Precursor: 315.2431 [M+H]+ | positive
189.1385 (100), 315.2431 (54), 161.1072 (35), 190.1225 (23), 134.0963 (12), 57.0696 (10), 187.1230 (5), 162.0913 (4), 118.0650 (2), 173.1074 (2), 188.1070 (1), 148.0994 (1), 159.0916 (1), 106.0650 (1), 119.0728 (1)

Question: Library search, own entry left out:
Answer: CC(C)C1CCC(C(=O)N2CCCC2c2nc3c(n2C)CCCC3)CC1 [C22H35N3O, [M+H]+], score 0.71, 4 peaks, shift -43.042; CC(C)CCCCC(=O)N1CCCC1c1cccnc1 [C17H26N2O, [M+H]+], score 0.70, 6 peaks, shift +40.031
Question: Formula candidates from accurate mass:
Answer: C20H30N2O (0.0 ppm), C10H28F2N8O (+1.3 ppm), C17H31FN2O2 (-3.6 ppm), C15H30F4N2 (+4.2 ppm); 5 CHNOPSFCl formulas within 5 ppm
Question: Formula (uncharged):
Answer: C20H30N2O
Question: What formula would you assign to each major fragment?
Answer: 189.1385 C12H17N2+; 161.1072 C10H13N2+; 57.0696 C4H9+
Question: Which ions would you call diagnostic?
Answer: 57.0696 = butyl cation
Question: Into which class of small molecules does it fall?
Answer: Organonitrogen compounds / N-arylamides
Question: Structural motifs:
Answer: amide, pyridine
Question: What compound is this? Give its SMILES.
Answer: CCCC(CCC)C(=O)Nc1c2c(nc3c1CCC3)CCCC2
Question: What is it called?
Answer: N-{1H,2H,3H,5H,6H,7H,8H-CYCLOPENTA[B]QUINOLIN-9-YL}-2-PROPYLPENTANAMIDE
Question: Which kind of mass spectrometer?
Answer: Orbitrap ID-X, MSn scans merged into one pseudo-MS2
Question: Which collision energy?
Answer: stepped or merged NCE 20/40/45/60
